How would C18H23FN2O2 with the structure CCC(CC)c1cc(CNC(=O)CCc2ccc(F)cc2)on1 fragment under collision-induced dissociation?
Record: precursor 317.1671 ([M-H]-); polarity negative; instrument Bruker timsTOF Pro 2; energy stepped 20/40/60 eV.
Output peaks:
strong (>30%): 220.0781 317.1685 166.0678
medium (5-30%): 165.0715 149.0407 121.0455 95.0303 178.0672
weak (<5%): 167.1183 70.0306 98.0259 205.0544
